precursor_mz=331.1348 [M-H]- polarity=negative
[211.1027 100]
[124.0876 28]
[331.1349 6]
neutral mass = 332.1419
candidate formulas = C15H26ClN2O2P (+0.1 ppm), C15H20N6OS (+0.4 ppm), C12H21ClF4N4 (+9.0 ppm); 56 CHNOPSFCl formulas within 10 ppm
formula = C15H20N6OS
fragments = 211.1027 C9H15N4S-; 124.0876 C6H10N3-
smiles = CCc1nsc(N2CCCN(C(=O)Nc3cccnc3)CC2)n1
instrument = Bruker timsTOF Pro 2
collision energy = 20/40/60 eV combined
ccs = 183.0
